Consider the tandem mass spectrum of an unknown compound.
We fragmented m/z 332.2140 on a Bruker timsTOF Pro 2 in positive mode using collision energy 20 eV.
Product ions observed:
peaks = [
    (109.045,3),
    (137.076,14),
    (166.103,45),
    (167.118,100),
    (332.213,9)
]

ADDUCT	[M+H]+
NEUTRAL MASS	331.2060
PRECURSOR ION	C19H27FN3O+
FRAGMENTS	167.118 C9H15N2O+, 166.103 C10H13FN+, 137.076 C9H10F+, 109.045 C7H6F+
DIAGNOSTIC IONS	109.045 = fluorobenzyl
FORMULA	C19H26FN3O
RDBE	8
GROUPS	secondary amine, benzene ring, pyrazole, aryl fluoride
SMILES	CCn1nccc1C1OCCC1CNC(C)Cc1ccc(F)cc1
